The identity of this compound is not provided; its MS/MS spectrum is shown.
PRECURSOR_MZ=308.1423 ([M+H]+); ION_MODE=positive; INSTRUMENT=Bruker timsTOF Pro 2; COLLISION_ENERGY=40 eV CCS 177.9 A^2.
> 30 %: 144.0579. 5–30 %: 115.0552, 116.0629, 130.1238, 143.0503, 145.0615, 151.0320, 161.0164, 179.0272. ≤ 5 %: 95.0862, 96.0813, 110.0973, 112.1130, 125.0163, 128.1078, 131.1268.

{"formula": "C17H22ClNO2", "groups": "amide; alcohol; benzene ring; piperidine; aryl chloride", "smiles": "O=C(C1CC1c1cccc(Cl)c1)N1CCC(CCO)CC1"}
